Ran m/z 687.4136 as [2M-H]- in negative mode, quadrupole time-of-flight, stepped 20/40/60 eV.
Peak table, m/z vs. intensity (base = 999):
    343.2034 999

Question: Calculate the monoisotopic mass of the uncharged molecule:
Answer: 344.2100
Question: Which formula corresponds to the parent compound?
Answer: C20H28N2O3
Question: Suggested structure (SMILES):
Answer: CC(NC(=O)N1CC2(CCC2)C1C1CCOCC1)c1cccc(O)c1
